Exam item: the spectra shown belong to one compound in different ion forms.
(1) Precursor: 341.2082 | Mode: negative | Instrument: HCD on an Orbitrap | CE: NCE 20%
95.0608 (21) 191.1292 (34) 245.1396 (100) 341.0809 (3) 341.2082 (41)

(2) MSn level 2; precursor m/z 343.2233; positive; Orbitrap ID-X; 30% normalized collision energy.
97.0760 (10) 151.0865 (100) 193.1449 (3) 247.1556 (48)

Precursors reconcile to 342.2155 from 341.2082 as [M-H]-; 342.2160 from 343.2233 as [M+H]+.
Formula: C18H26N6O
Fragments: from the [M+H]+ precursor, 247.1556 C13H19N4O+; 151.0865 C8H11N2O+; 97.0760 C5H9N2+
Name: 1-[3-(5-CYCLOPROPYL-4H-1,2,4-TRIAZOL-3-YL)PIPERIDIN-1-YL]-3-(3,5-DIMETHYL-1H-PYRAZOL-1-YL)PROPAN-1-ONE
Smiles: Cc1cc(C)n(CCC(=O)N2CCCC(c3n[nH]c(C4CC4)n3)C2)n1
